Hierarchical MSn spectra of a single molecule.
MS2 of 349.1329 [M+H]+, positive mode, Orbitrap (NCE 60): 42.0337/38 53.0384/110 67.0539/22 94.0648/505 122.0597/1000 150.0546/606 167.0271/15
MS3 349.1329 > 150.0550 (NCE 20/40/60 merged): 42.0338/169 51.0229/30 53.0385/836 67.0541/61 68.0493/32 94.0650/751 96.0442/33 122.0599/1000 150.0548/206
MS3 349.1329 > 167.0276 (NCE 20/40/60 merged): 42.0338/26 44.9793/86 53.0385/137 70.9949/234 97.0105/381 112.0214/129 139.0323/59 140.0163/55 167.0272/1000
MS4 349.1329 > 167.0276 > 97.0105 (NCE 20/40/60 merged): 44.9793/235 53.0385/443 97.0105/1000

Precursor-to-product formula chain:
C16H21N4O3S+ -(C8H13N3OS)-> C8H8NO2+
C16H21N4O3S+ -(C9H14N2O2)-> C7H7N2OS+
1. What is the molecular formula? C16H20N4O3S
2. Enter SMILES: Cc1nc(C2CC2)oc1C(=O)Nc1nc(CN2CCOCC2)cs1
